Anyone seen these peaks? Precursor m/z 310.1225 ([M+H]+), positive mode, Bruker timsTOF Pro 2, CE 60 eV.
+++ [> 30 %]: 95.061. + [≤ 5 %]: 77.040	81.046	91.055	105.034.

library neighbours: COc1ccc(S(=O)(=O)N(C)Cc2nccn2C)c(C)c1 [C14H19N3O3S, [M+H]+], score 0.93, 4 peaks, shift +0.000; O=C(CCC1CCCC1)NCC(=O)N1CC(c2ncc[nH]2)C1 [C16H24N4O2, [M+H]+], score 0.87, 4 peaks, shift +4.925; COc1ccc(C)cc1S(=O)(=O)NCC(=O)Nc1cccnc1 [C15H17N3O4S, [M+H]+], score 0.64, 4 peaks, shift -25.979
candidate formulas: C22H15NO (-0.5 ppm), C14H19N3O3S (+1.7 ppm), C12H21F2N3S2 (+2.4 ppm), C9H14F3N7O2 (-2.9 ppm), C10H19N3O8 (-6.4 ppm); 38 CHNOPSFCl formulas within 10 ppm
formula: C14H19N3O3S
fragments: 95.061 C5H7N2+, 91.055 C7H7+
smiles: COc1ccc(S(=O)(=O)N(C)Cc2nccn2C)cc1C
